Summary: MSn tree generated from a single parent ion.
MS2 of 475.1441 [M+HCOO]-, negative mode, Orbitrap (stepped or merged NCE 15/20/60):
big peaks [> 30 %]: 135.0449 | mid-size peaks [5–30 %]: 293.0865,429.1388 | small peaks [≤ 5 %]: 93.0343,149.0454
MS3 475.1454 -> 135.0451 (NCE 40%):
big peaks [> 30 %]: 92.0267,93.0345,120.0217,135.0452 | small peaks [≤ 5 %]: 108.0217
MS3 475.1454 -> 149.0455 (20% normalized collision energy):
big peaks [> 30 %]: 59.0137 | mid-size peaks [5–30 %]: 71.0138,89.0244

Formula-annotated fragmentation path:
C20H27O13- -(C12H20O11)-> C8H7O2-
C20H27O13- -(C15H18O8)-> C5H9O5-
1. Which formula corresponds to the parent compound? C19H26O11
2. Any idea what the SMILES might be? CC(=O)c1ccc(OC2OC(COC3OCC(O)C(O)C3O)C(O)C(O)C2O)cc1
3. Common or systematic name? Bungeiside C
